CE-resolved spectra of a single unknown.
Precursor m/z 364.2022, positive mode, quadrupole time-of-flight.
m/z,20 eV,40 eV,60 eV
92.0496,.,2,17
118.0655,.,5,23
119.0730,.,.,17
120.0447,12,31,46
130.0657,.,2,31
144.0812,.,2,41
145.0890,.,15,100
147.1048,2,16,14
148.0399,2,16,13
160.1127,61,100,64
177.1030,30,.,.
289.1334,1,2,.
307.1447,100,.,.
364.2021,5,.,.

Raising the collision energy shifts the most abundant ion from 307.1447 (C19H19N2O2+) to 145.0890 (C10H11N+).
ADDUCT: [M+H]+
FRAGMENTS: 307.1447 C19H19N2O2+, 177.1030 C10H13N2O+, 160.1127 C11H14N+, 148.0399 C8H6NO2+, 147.1048 C10H13N+, 145.0890 C10H11N+, 144.0812 C10H10N+, 130.0657 C9H8N+
FORMULA: C22H25N3O2
SMILES: C1CC1NC(=O)c1ccccc1NC(=O)CNc1cccc2c1CCCC2
